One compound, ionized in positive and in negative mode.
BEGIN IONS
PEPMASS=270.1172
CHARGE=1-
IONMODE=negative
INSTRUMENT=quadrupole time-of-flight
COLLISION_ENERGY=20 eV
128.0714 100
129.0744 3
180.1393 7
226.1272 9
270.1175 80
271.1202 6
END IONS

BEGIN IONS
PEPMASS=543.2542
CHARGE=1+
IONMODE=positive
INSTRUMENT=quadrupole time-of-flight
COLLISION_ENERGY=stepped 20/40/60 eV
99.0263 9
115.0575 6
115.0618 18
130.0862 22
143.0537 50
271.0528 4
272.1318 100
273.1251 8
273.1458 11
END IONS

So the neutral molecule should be 271.1245 from 270.1172 as [M-H]-; 271.1235 from 543.2542 as [2M+H]+.
Formula	C13H21NO3S
Fragments	from the [M-H]- precursor, 226.1272 C12H20NOS-; 180.1393 C11H18NO-; 128.0714 C6H10NO2-
Smiles	O=C(O)C1CCCCN1C(=O)CC1CCSCC1
